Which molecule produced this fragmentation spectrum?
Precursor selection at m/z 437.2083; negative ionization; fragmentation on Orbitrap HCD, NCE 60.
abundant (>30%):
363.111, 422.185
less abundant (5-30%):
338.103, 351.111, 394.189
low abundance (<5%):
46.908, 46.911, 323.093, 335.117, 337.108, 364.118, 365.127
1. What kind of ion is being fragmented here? [M-H]-
2. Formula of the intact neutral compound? C26H26N6O
3. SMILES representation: c1(N2CCN(C)CC2)ccc2nc(-c3ccc4nc(-c5ccc(OC)cc5)[nH]c4c3)[nH]c2c1
